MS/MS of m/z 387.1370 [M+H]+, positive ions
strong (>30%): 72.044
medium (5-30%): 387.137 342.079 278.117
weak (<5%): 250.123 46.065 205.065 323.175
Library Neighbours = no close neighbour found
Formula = C20H22N2O4S
Groups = amide, sulfone, benzene ring
Smiles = CN(C)C(=O)C1c2ccccc2-c2ccccc2C(C(=O)N(C)C)S1(=O)=O
Instrument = Orbitrap ID-X, MSn scans merged into one pseudo-MS2
Collision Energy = merged NCE 15/20/40/60
